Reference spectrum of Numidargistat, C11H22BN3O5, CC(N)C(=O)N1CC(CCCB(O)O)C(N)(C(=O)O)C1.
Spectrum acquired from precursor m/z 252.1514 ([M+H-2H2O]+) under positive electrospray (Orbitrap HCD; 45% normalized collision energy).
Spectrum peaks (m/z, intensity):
{44.0493 | 558 / 81.0614 | 151 / 95.0773 | 79 / 177.1193 | 126 / 181.1143 | 999 / 199.1246 | 376 / 206.1460 | 175}
